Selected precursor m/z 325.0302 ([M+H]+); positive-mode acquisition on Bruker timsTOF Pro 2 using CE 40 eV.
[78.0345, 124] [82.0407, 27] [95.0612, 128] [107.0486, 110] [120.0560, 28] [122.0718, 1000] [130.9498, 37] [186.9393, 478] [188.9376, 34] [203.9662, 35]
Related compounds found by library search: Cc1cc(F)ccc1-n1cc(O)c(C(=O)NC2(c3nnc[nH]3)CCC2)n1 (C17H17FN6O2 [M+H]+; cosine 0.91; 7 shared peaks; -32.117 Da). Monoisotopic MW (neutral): 324.0222. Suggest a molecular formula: C12H13BrN4O2. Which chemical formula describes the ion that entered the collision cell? C12H14BrN4O2+. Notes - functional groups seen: amide; furan; aryl bromide. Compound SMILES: [nH]1cnnc1C1(NC(=O)c2oc(Br)cc2C)CCC1.
